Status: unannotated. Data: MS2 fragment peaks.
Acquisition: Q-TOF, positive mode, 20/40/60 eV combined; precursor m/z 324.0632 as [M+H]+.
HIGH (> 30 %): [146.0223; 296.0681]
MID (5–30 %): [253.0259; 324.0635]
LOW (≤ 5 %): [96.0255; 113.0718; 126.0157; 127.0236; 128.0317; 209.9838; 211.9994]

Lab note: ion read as [M+H]+, so M = 324.0632 - 1.0073 = 323.0559 Da.
We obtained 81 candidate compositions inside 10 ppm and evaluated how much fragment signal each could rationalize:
C14H14FN3OS2 -1.0 ppm, 100%
C13H10FN3O6 +1.7 ppm, 100%
C11H12F3N3O3S +2.4 ppm, 100%
Both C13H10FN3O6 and C11H12F3N3O3S rationalize the MS/MS pattern to the same extent, and the correct formula is C11H12F3N3O3S (+2.4 ppm, RDBE 6).
The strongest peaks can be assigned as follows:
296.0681 C10H13F3N3O2S+, loss of carbon monoxide (CO)
253.0259 C8H8F3N2O2S+, loss of C3H5NO
209.9838 C6H3F3NO2S+, loss of C5H10N2O
146.0223 C6H3F3N+, loss of C5H10N2O3S
Structure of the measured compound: 3-methyl-4-{[6-(trifluoromethyl)pyridin-3-yl]sulfonyl}piperazin-2-one, C11H12F3N3O3S, CC1C(=O)NCCN1S(=O)(=O)c1ccc(C(F)(F)F)nc1.
